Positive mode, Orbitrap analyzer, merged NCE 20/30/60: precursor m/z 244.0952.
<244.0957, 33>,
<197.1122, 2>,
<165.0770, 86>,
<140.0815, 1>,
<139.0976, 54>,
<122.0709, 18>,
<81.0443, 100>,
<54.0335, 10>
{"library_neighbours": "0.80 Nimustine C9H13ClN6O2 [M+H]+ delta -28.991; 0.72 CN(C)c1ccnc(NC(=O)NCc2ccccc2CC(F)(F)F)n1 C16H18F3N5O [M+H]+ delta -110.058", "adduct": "[M+Na]+", "candidate_formulas": "C9H16FNO4 (-1.6 ppm), C12H15NO3 (+3.6 ppm), C10H17F2NS (+4.5 ppm)", "formula": "C12H15NO3", "fragments": "54.0335 C3H4N+", "smiles": "Cc1cc(C)cc(OCC2CNC(=O)O2)c1", "name": "metaxalone"}
